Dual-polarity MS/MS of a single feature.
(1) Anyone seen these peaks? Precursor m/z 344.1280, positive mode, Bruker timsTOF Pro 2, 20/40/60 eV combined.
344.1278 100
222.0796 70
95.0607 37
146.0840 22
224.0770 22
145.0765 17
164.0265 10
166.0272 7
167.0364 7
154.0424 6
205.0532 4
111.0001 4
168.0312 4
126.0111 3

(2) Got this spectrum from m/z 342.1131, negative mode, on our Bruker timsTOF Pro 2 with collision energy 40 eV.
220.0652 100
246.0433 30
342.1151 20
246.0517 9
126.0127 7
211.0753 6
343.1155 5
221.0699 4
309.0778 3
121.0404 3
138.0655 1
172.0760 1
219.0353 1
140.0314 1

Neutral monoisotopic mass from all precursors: 343.1207 from 344.1280 as [M+H]+; 343.1204 from 342.1131 as [M-H]-.
{"formula": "C17H18ClN5O", "fragments": "from the [M+H]+ precursor, 222.0796 C11H13ClN3+, 205.0532 C11H10ClN2+, 111.0001 C6H4Cl+, 95.0607 C5H7N2+", "smiles": "Cc1nn(-c2ccc(Cl)cc2)c(NC(=O)Cc2cnn(C)c2)c1C"}
